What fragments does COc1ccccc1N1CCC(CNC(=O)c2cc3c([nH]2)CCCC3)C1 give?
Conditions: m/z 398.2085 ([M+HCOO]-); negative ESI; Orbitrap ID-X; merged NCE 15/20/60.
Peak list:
	41.9981=5.0 CNO-
	44.9977=61.9
	92.0500=3.3 C6H6N-
	107.0371=3.3 C6H5NO-
	110.0719=2.6
	120.0813=15.0 C8H10N-
	160.0761=7.6 C10H10NO-
	163.0871=2.2 C9H11N2O-
	300.0685=3.1
	330.0795=10.6
	352.1077=4.8
	352.2029=100.0 C21H26N3O2-
